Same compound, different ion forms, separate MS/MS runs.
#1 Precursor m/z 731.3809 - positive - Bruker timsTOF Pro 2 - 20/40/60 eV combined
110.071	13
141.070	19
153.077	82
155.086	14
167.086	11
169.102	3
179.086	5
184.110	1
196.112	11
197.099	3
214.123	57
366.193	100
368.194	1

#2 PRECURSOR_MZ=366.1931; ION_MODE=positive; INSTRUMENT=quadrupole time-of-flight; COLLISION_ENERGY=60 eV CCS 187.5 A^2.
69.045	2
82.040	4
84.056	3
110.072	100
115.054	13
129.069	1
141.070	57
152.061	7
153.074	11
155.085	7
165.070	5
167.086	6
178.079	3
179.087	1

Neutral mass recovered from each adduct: 365.1868 from 731.3809 as [2M+H]+, 365.1858 from 366.1931 as [M+H]+.
Question: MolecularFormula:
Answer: C20H23N5O2
Question: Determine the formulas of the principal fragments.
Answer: from the [M+H]+ precursor, 167.086 C13H11+, 155.085 C12H11+, 152.061 C12H8+, 141.070 C11H9+, 110.072 C5H8N3+
Question: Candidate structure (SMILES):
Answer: CC(NC(=O)N1CC(OCc2cccc3ccccc23)C1)c1nncn1C
